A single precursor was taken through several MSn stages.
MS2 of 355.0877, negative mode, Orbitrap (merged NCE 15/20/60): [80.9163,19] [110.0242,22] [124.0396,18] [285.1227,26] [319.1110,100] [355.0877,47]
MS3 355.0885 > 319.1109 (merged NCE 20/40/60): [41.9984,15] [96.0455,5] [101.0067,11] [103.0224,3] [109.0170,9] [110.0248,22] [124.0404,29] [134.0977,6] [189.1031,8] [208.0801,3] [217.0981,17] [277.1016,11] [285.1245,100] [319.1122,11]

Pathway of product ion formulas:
C16H20ClN2O3S- -(ClH)-> C16H19N2O3S-
Which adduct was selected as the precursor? [M+Cl]-. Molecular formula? C16H20N2O3S. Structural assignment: Cc1cc(C)c(NC(=O)CN2C(=O)CSC(C)C2=O)c(C)c1.
